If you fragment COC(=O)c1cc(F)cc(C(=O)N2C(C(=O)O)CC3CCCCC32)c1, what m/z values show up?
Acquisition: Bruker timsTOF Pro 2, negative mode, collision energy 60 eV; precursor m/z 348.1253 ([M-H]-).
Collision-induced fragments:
mass|RelativeIntensity|annotation
94.022|100|C6H3F-
138.012|74|C7H3FO2-
153.035|30|
144.045|17|
225.113|6|
215.112|6|C14H14FN-
224.106|4|C15H14NO-
162.036|3|C9H5FNO-
Ion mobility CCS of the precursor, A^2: 194.5
